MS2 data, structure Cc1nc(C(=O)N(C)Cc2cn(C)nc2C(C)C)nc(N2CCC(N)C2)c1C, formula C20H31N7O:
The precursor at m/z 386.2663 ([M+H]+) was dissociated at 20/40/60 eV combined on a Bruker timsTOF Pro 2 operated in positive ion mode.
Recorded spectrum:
95.062;3 <C5H7N2+>, 97.077;7 <C5H9N2+>, 109.077;9 <C6H9N2+>, 137.108;100 <C8H13N2+>, 248.151;4 <C12H18N5O+>, 262.167;3 <C13H20N5O+>, 386.267;13 <C20H32N7O+>
